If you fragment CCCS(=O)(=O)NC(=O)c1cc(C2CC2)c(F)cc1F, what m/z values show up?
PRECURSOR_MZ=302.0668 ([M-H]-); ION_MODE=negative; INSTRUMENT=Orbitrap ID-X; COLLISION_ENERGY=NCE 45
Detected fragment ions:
#MZ | INTENSITY
41.9980 | 1.00
133.0450 | 0.67
151.0554 | 0.67
153.0511 | 0.59
302.0654 | 0.40
176.0506 | 0.07
63.9617 | 0.06
100.0396 | 0.05
